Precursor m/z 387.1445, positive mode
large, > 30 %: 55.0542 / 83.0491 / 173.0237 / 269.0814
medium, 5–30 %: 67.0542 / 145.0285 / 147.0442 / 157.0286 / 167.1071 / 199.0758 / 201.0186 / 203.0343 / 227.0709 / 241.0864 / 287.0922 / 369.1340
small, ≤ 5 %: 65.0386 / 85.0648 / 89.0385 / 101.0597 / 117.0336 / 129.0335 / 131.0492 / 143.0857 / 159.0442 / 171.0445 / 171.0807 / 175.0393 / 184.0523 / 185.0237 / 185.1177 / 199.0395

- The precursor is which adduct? [M+H]+
- Possible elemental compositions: C12H16F2N10O3 (-0.7 ppm), C21H22O7 (+1.7 ppm), C21H26Cl2F2 (-1.9 ppm), C11H20F6N4O4 (-4.3 ppm); 64 CHNOPSFCl formulas within 5 ppm
- Elemental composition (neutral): C21H22O7
- Deduce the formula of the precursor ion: C21H23O7+
- Into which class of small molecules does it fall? Phenylpropanoids and polyketides > Coumarins and derivatives > Furanocoumarins
- Proposed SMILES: CC=C(C)C(=O)OC(C)(C)C(O)COc1c2occc2cc2ccc(=O)oc12
- Which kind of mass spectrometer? Orbitrap ID-X
- Which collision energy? merged NCE 15/20/60
